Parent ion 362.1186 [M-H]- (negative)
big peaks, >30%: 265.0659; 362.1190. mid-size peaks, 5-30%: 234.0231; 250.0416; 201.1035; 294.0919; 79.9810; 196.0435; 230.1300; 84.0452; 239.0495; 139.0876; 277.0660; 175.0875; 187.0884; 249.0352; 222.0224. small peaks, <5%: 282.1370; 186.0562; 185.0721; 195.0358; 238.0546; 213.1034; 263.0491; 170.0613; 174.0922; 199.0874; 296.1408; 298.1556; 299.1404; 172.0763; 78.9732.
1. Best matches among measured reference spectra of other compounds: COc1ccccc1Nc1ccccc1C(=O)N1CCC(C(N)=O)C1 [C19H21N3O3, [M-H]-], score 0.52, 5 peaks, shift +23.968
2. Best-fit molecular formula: C17H21N3O4S
3. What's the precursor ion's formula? C17H20N3O4S-
4. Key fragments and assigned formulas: 294.0919 C13H16N3O3S-; 265.0659 C12H13N2O3S-; 234.0231 C11H8NO3S-
5. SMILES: NS(=O)(=O)c1cc(C(=O)N2CCN(C(=O)C3CC3)C2)cc2c1CCC2
6. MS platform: Bruker timsTOF Pro 2
7. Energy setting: 40 eV
8. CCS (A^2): 188.7
